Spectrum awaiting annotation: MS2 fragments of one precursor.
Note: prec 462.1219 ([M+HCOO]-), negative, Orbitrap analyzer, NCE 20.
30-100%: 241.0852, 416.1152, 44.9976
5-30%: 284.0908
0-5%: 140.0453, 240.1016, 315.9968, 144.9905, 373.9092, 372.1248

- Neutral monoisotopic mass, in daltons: 417.1246
- Can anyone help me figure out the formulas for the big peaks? 416.1152 C21H22NO6S-, 284.0908 C16H14NO4-, 241.0852 C15H13O3-, 240.1016 C15H14NO2-
- State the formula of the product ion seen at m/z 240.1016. C15H14NO2-
- Which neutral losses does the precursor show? CH2O2 (formic acid from the adduct) to 416.1152
- Which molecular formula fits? C21H23NO6S
- Sum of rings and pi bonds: 11
- Connectivity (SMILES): Cc1coc2c1c(C)cc1oc(=O)c(CC(=O)NC3(C)CCS(=O)(=O)C3)c(C)c12
- State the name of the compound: N-(3-methyl-1,1-dioxidotetrahydro-3-thienyl)-2-(3,4,9-trimethyl-7-oxo-7H-furo[2,3-f]chromen-8-yl)acetamide
